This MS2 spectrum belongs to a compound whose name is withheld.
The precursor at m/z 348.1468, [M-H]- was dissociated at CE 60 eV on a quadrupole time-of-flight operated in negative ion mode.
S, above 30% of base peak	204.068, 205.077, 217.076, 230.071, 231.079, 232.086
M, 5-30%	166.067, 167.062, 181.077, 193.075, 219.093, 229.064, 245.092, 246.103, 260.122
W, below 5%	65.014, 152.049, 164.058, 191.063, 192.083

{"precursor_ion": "C19H18N5O2-", "formula": "C19H19N5O2", "smiles": "CCN1CC(=Cc2cnnn2C)c2nc3ccccc3c(C(=O)O)c2C1"}
